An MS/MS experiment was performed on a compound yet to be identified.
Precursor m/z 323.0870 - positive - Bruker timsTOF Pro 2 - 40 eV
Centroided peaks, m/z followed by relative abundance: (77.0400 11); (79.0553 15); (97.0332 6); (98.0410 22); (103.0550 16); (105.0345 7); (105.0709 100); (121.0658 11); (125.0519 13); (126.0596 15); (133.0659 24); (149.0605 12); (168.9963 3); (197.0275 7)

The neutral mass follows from [M+H]+ as 323.0870 - 1.0073 = 322.0797 Da.
formula_candidates=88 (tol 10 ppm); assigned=C15H15FN2O3S; error=+3.0 ppm; rdbe=9
Sub-formulas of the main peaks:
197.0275 C9H9O3S+, loss of C6H7FN2
168.9963 C7H5O3S+, loss of C8H11FN2
125.0519 C6H6FN2+, loss of C9H10O3S
98.0410 C5H5FN+, loss of C10H11NO3S
Here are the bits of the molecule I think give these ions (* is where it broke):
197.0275 *S(=O)(=O)c1cccc2c1OC(C)C2
125.0519 *N(C)c1ccc(F)cn1
98.0410 *c1ccc(F)cn1
Verdict: N-(5-fluoropyridin-2-yl)-N,2-dimethyl-2,3-dihydro-1-benzofuran-7-sulfonamide, formula C15H15FN2O3S, SMILES CC1Cc2cccc(S(=O)(=O)N(C)c3ccc(F)cn3)c2O1.
